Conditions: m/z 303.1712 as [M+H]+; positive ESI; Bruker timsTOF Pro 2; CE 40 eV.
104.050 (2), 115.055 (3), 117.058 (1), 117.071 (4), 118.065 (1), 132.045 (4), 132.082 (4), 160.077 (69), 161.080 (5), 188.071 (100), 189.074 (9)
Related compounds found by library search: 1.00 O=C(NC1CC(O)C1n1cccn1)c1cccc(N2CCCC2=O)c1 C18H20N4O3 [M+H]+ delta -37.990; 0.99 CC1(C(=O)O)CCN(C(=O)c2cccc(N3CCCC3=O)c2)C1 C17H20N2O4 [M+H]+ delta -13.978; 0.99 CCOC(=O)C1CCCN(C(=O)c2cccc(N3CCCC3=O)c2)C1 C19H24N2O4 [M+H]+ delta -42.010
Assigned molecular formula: C17H22N2O3
Putative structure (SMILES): C1CCN(c2cccc(C(=O)N3CCCC(O)CC3)c2)C1=O
